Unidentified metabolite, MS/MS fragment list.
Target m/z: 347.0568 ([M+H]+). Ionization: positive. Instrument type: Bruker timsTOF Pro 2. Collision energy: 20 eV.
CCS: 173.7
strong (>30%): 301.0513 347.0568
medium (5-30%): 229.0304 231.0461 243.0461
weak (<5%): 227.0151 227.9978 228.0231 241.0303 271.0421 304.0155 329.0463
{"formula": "C14H16Cl2N2O4", "groups": "carboxylic acid, amide, aniline nitrogen, benzene ring, piperazine, aryl chloride", "smiles": "C1CN(C(=O)COCC(=O)O)CCN1c1ccc(Cl)c(Cl)c1"}
